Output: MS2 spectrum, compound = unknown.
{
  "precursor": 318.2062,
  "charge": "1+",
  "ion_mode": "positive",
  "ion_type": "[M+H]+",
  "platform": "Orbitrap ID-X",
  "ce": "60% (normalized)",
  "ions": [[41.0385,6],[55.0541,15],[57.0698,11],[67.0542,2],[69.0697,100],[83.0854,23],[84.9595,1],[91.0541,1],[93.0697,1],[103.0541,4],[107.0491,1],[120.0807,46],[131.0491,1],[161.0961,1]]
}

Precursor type [M+H]+; M(neutral) = 318.2062 - 1.0073 = 317.1989 Da.
5 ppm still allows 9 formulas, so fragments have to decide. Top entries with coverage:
C17H29F2NS +0.1 ppm, 96%
C19H27NO3 -0.5 ppm, 99%
C12H27N7OS -2.7 ppm, 97%
C13H28N5O2P +2.7 ppm, 97%
C12H24FN7O2 +4.3 ppm, 97%
Result: C19H27NO3 explains the most MS/MS signal at -0.5 ppm, RDBE 7.
Interpreting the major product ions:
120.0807 C8H10N+, loss of C11H18O3; phenylalanine immonium
103.0541 C8H7+, loss of C11H21NO3
83.0854 C6H11+, loss of C13H17NO3
69.0697 C5H9+, loss of C14H19NO3
57.0698 C4H9+, loss of C15H19NO3; butyl cation
55.0541 C4H7+, loss of C15H21NO3
41.0385 C3H5+, loss of C16H23NO3
Chemical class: Carboxylic acids and derivatives / Amino acids, peptides, and analogues
Final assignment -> nateglinide, C19H27NO3, CC(C)C1CCC(C(=O)NC(Cc2ccccc2)C(=O)O)CC1
